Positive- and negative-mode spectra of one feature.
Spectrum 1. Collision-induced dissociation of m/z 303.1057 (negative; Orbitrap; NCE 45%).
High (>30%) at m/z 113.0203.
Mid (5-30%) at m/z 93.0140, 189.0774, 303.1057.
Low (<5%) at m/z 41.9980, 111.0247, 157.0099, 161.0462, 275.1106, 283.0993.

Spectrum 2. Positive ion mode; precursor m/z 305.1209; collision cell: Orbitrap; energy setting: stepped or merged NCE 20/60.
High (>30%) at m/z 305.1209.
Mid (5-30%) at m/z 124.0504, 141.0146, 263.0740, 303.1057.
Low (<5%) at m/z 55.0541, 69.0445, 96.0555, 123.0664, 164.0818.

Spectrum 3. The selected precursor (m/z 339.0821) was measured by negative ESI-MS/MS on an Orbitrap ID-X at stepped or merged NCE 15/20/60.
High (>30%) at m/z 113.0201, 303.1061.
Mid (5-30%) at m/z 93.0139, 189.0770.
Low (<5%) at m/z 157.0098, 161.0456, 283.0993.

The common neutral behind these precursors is 304.1130 from 303.1057 as [M-H]-, 304.1136 from 305.1209 as [M+H]+, 304.1127 from 339.0821 as [M+Cl]-.
{"formula": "C15H14F2N4O", "fragments": "from the [M+H]+ precursor, 263.0740 C12H9F2N4O+; 141.0146 C7H3F2O+; 124.0504 C5H6N3O+; 55.0541 C4H7+", "smiles": "O=C(Nc1cnc(N2CCCC2)nc1)c1cc(F)cc(F)c1", "name": "3,5-DIFLUORO-N-[2-(PYRROLIDIN-1-YL)PYRIMIDIN-5-YL]BENZAMIDE"}
